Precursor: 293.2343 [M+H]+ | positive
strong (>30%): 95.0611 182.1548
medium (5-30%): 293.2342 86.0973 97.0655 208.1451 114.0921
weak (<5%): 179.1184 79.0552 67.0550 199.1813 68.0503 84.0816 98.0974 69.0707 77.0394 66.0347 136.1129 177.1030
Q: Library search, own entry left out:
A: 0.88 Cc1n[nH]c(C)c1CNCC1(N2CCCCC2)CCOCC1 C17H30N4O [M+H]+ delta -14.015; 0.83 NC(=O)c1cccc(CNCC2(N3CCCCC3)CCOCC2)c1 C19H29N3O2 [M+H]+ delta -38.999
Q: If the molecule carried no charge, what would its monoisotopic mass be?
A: 292.2263
Q: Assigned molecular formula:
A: C16H28N4O
Q: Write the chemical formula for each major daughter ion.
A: 208.1451 C11H18N3O+, 182.1548 C11H20NO+, 179.1184 C10H15N2O+, 114.0921 C6H12NO+, 97.0655 C6H9O+, 95.0611 C5H7N2+, 86.0973 C5H12N+
Q: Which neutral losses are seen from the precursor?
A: C5H11N (piperidine) to 208.1451
Q: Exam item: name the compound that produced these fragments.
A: [(3-methyl-1H-pyrazol-4-yl)methyl]({[4-(piperidin-1-yl)oxan-4-yl]methyl})amine
Q: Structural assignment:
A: Cc1n[nH]cc1CNCC1(N2CCCCC2)CCOCC1
Q: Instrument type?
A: Bruker timsTOF Pro 2
Q: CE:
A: stepped 20/40/60 eV
Q: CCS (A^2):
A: 169.2
